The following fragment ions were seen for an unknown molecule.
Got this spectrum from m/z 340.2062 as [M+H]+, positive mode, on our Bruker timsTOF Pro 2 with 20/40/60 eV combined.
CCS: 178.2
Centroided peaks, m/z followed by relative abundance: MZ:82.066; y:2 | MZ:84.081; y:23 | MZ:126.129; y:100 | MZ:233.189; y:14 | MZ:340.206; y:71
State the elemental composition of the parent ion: C17H30N3O2S+
Substructure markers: 84.081 = tetrahydropyridinium (piperidine type)
Formula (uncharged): C17H29N3O2S
Total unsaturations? 5
Inferred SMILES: CCCS(=O)(=O)Nc1cccc(NC2CCN(C(C)C)CC2)c1
